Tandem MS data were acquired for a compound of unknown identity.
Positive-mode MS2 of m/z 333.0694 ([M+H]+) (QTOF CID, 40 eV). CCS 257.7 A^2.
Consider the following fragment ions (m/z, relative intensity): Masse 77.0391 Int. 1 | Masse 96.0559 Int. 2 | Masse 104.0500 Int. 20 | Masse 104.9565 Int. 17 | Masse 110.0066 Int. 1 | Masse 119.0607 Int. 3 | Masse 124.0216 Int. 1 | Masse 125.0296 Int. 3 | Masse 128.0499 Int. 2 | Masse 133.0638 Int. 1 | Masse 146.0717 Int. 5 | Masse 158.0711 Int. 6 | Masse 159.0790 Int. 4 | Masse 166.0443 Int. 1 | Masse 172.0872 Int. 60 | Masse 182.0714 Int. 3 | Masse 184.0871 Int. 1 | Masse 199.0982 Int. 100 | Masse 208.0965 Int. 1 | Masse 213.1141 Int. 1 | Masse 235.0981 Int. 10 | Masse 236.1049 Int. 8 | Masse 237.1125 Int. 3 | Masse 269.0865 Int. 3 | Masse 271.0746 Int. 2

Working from [M+H]+: M = 333.0694 - 1.0073 = 332.0621 Da.
102 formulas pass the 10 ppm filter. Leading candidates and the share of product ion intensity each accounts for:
C10H14FN6O2PS +0.2 ppm, 98%
C11H14ClFN6OS -0.3 ppm, 94%
C11H13F5N2O2S +1.0 ppm, 89%
C9H10F2N8O2S +1.7 ppm, 91%
C14H13ClN6S +3.1 ppm, 100%
Record: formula C14H13ClN6S; mass accuracy +3.1 ppm; RDBE 11; chosen by fragment support.
So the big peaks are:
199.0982 C11H11N4+, loss of C3H3ClN2S
182.0714 C11H8N3+, loss of C3H6ClN3S
172.0872 C10H10N3+, loss of C4H4ClN3S
159.0790 C9H9N3+, loss of C5H5ClN3S
158.0711 C9H8N3+, loss of C5H6ClN3S
146.0717 C8H8N3+, loss of C6H6ClN3S
The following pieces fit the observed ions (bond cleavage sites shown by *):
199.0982 *N1CCn2c(nnc2-c2ccccc2)C1
182.0714 *CCn1c(C*)nnc1-c1ccccc1
146.0717 *c1nnc(-c2ccccc2)n1*
Output: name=5-chloro-4-({3-phenyl-5H,6H,7H,8H-[1,2,4]triazolo[4,3-a]pyrazin-7-yl}methyl)-1,2,3-thiadiazole; formula=C14H13ClN6S; smiles=Clc1snnc1CN1CCn2c(nnc2-c2ccccc2)C1
